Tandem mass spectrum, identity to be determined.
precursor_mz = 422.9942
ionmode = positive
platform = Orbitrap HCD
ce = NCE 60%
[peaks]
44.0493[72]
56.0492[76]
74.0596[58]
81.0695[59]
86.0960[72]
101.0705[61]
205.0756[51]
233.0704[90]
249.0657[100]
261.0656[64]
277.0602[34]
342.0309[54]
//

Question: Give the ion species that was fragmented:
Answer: [M+H]+
Question: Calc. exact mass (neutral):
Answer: 421.9879
Question: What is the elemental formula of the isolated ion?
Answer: C16H11N2O8S2+
Question: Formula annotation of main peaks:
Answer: 342.0309 C16H10N2O5S+; 261.0656 C16H9N2O2+; 233.0704 C15H9N2O+
Question: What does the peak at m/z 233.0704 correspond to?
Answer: C15H9N2O+
Question: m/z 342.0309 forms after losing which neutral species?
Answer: HO3S
Question: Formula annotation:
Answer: C16H10N2O8S2
Question: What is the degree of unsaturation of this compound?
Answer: 13
Question: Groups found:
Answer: ketone, phenol, sulfonic acid, benzene ring, indole
Question: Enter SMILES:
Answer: O=C1C(c2[nH]c3ccc(S(=O)(=O)O)cc3c2O)=Nc2ccc(S(=O)(=O)O)cc21
Question: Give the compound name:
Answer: Indigotindisulfonic acid
